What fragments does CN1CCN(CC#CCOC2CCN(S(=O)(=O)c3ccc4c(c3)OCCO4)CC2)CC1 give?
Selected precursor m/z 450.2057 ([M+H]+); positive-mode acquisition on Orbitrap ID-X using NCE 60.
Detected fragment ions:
-----
* 42.034;0.057 C2H4N+
* 56.049;0.094 C3H6N+
* 58.065;0.394 C3H8N+
* 70.065;1.000 C4H8N+
* 82.065;0.160 C5H8N+
* 94.065;0.087 C6H8N+
* 97.076;0.123 C5H9N2+
* 98.084;0.134 C5H10N2+
* 99.091;0.113 C5H11N2+
* 100.099;0.079 C5H12N2+
* 108.080;0.142 C7H10N+
* 113.107;0.419 C6H13N2+
* 151.039;0.205
* 153.054;0.202
* 163.050;0.598
* 199.006;0.772 C8H7O4S+
-----
